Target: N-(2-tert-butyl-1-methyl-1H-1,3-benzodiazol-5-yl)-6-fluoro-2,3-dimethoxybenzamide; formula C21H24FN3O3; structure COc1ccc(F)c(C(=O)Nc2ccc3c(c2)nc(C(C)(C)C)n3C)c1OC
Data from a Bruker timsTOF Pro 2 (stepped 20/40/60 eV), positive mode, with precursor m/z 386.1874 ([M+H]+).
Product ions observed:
productMz 386.190; relInt 100; annotation C21H25FN3O3+ / productMz 204.151; relInt 46 / productMz 328.147; relInt 16; annotation C18H19FN3O2+ / productMz 370.158; relInt 11; annotation C20H21FN3O3+ / productMz 189.132; relInt 8 / productMz 188.123; relInt 6 / productMz 356.142; relInt 6; annotation C19H19FN3O3+ / productMz 203.143; relInt 4 / productMz 148.088; relInt 3
